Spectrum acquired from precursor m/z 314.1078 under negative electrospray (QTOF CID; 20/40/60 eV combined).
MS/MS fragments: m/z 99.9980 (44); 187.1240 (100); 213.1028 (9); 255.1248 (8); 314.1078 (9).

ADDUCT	[M-H]-
FORMULA	C15H17N5OS
SMILES	c1[nH]c2c(CC)cccc2c1CCNC(=O)Nc1nncs1
